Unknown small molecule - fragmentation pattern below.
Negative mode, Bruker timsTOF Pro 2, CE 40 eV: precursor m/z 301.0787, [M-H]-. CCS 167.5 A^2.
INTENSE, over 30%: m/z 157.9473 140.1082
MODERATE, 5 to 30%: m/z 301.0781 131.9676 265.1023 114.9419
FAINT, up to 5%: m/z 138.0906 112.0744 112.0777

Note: [M-H]- assumed; M = 301.0787 + 1.0073 = 302.0860 Da.
Neutral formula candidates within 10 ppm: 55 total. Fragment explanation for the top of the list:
C13H19ClN2O2S +1.3 ppm, 98%
C12H19N2O3PS +1.9 ppm, 88%
C8H20Cl2N6S +4.2 ppm, 74%
C9H17F3N4S2 +4.3 ppm, 53%
C10H17ClF2N2O4 +4.9 ppm, 38%
In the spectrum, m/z 265.1023 is attributed to C13H17N2O2S- from C13H19ClN2O2S, which C12H19N2O3PS cannot reproduce.
Taking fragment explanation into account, C13H19ClN2O2S ranks highest (+1.3 ppm; RDBE 5).
Annotated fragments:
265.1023 C13H17N2O2S-, loss of hydrogen chloride (ClH)
157.9473 C5HClNOS-, loss of C8H17NO
140.1082 C8H14NO-, loss of C5H4ClNOS
131.9676 C4H3ClNS-, loss of C9H15NO2
114.9419 C4ClS-, loss of C9H18N2O2
Which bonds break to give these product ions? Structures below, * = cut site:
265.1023 *c1sccc1NC(=O)N1CCCC(CCO)CC1
157.9473 *C(=O)Nc1ccsc1Cl
140.1082 *N1CCCC(CCO)CC1
131.9676 *Nc1ccsc1Cl
Answer: N-(2-chlorothiophen-3-yl)-4-(2-hydroxyethyl)azepane-1-carboxamide; C13H19ClN2O2S; O=C(Nc1ccsc1Cl)N1CCCC(CCO)CC1
Heads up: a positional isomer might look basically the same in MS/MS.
